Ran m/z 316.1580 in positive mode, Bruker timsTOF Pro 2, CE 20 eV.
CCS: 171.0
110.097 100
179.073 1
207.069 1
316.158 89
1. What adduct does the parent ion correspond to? [M+H]+
2. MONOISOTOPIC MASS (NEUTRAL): 315.1495
3. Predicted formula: C16H18FN5O
4. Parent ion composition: C16H19FN5O+
5. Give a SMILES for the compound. O=C(Nc1ccn(-c2ncccc2F)n1)C12CCCN1CCC2
